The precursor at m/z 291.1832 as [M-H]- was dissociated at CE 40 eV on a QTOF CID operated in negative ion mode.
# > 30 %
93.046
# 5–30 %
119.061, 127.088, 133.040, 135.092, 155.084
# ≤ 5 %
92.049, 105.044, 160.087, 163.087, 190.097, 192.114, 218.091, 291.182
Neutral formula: C15H24N4O2
Identify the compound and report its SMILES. CC(C)CNC(=O)CNC(=O)c1cccnc1NC(C)C
